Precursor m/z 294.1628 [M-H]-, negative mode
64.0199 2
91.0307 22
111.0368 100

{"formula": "C15H22FN3O2", "precursor_ion": "C15H21FN3O2-", "fragments": "111.0368 C5H4FN2-, 91.0307 C5H3N2-", "groups": "urea, pyridine, aryl fluoride", "smiles": "CC(C)(C)C1OCCC1CNC(=O)Nc1ccncc1F", "instrument": "Bruker timsTOF Pro 2", "collision_energy": "60 eV", "ccs": "174.4"}
